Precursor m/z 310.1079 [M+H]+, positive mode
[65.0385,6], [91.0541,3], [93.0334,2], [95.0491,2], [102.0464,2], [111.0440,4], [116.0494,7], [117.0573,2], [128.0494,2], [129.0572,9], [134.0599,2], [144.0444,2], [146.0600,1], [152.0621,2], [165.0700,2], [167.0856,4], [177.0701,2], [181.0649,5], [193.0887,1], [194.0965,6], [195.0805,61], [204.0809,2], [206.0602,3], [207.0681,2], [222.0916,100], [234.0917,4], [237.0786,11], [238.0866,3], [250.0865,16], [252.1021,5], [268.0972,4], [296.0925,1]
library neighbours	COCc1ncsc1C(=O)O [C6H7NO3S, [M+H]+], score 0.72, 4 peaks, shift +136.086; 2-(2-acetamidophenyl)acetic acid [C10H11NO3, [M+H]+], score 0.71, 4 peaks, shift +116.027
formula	C18H15NO4
fragments	252.1021 C16H14NO2+; 250.0865 C16H12NO2+; 237.0786 C15H11NO2+; 234.0917 C16H12NO+; 222.0916 C15H12NO+; 194.0965 C14H12N+; 129.0572 C9H7N+; 65.0385 C5H5+
rdbe	12
groups	ester, methoxy, benzene ring, pyridine
smiles	COC(=O)c1nc(C)c2cc(Oc3ccccc3)ccc2c1O
instrument	Orbitrap ID-X
collision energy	NCE 60%
